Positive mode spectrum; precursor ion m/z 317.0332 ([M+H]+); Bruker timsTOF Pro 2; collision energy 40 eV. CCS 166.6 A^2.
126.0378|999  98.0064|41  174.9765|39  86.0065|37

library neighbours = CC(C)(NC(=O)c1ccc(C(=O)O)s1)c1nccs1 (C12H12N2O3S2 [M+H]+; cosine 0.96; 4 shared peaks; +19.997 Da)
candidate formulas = C9H14Cl2F4O3 (+1.0 ppm), C15H15Cl2FS (+1.2 ppm), C13H11ClF2N2OS (+3.3 ppm); 90 CHNOPSFCl formulas within 10 ppm
formula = C13H11ClF2N2OS
precursor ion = C13H12ClF2N2OS+
groups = amide, benzene ring, thiazole, aryl fluoride, aryl chloride
smiles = CC(C)(NC(=O)c1ccc(F)c(Cl)c1F)c1nccs1
